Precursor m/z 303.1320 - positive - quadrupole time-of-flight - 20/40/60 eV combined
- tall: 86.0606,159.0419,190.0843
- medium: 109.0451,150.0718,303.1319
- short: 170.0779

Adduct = [M+H]+
Neutral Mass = 302.1242
Precursor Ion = C14H18F3N2O2+
Formula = C14H17F3N2O2
Groups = amide, secondary amine, benzene ring, morpholine, trifluoromethyl
Smiles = CN(Cc1ccccc1C(F)(F)F)C(=O)C1COCCN1
